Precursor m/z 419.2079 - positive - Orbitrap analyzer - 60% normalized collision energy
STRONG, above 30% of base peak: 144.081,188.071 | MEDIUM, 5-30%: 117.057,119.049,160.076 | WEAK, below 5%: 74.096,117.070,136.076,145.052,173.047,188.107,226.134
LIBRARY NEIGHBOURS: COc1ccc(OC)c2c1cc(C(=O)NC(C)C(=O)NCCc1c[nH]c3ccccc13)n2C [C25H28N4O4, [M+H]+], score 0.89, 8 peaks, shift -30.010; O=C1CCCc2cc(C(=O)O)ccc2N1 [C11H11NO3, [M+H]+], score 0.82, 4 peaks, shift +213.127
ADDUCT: [M+H]+
CANDIDATE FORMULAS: C24H26N4O3 (+0.3 ppm), C21H27FN4O4 (-2.4 ppm), C14H32FN4O7P (+3.3 ppm), C15H33Cl2FN6O2 (-4.7 ppm); 62 CHNOPSFCl formulas within 5 ppm
FORMULA: C24H26N4O3
FRAGMENTS: 226.134 C14H16N3+, 188.071 C11H10NO2+, 160.076 C10H10NO+, 145.052 C9H7NO+, 144.081 C10H10N+, 117.057 C8H7N+
RDBE: 14
CLASS: Carboxylic acids and derivatives
SMILES: COc1ccc2c(c1)cc(C(=O)NC(C)C(=O)NCCc1c[nH]c3ccccc13)n2C
